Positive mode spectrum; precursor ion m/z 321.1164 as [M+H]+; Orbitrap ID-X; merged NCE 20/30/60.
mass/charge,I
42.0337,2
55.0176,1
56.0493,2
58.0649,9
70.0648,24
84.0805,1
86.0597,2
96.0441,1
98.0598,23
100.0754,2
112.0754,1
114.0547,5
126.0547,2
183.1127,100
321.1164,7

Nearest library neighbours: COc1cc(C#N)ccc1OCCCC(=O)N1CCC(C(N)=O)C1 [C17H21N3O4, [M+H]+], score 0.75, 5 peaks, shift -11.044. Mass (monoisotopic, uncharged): 320.1096. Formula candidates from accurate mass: C12H23F3O2S2 (-0.1 ppm), C18H16N4S (-1.4 ppm), C12H15F3N4O3 (-1.6 ppm), C8H21ClN4O7 (-2.4 ppm); 27 CHNOPSFCl formulas within 5 ppm. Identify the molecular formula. C12H15F3N4O3.
